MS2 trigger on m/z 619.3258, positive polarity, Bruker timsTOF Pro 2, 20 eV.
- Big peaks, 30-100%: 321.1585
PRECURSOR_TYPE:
[2M+Na]+
From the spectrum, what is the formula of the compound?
C18H22N2O2
Fragmentation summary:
321.1585 C18H22N2NaO2+
